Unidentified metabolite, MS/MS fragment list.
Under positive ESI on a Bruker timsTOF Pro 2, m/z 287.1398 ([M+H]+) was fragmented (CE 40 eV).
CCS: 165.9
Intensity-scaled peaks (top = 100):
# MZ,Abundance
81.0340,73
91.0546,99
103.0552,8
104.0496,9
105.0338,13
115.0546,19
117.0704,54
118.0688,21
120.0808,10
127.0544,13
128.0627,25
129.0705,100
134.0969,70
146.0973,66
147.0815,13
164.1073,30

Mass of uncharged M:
286.1317
Give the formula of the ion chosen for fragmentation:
C16H19N2O3+
Formula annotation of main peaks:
164.1073 C10H14NO+, 146.0973 C10H12N+, 134.0969 C9H12N+, 129.0705 C10H9+, 128.0627 C10H8+, 117.0704 C9H9+, 91.0546 C7H7+, 81.0340 C5H5O+
Propose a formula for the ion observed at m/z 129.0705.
C10H9+
What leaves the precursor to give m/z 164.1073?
C6H5NO2
Diagnostic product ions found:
91.0546 = benzyl/tropylium
Formula:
C16H18N2O3
Rings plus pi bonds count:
9
functional_groups:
urea, benzene ring, furan
Annotation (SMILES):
c1ccccc1C1OCCC1NC(=O)NCc1ccco1
